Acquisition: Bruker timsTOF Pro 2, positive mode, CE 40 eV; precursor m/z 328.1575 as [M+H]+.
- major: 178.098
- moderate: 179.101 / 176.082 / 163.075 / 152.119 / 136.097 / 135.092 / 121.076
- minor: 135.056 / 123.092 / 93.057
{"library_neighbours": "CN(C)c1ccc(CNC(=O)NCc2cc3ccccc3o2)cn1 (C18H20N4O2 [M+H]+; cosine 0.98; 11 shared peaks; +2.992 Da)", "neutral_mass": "327.1495", "formula": "C17H18FN5O", "smiles": "CN(C)c1ccc(CNC(=O)NCc2ccc(C#N)cc2F)cn1"}
